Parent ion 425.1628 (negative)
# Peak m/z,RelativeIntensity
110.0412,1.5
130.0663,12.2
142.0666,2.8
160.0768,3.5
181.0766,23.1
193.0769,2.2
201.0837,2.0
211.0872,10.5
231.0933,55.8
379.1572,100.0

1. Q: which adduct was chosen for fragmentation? [M+HCOO]-
2. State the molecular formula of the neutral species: C21H21FN4O2
3. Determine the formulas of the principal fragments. 379.1572 C21H20FN4O2-, 211.0872 C13H11N2O-, 181.0766 C12H9N2-, 160.0768 C10H10NO-
4. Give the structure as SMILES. CC(NC(=O)C1CCOC1c1cnn(-c2ccccc2F)c1)c1cccnc1
5. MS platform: Bruker timsTOF Pro 2
6. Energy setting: 20/40/60 eV combined
7. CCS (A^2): 197.3
